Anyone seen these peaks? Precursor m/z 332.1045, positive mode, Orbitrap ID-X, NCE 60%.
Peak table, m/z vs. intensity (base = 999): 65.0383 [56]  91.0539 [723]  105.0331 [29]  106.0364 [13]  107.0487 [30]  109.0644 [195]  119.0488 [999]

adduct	[M+H]+
neutral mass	331.0975
precursor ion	C18H19ClNO3+
fragments	119.0488 C8H7O+; 109.0644 C7H9O+; 107.0487 C7H7O+; 91.0539 C7H7+
formula	C18H18ClNO3
smiles	Cc1ccccc1C(=O)OCC(=O)NCCc1ccc(Cl)cc1
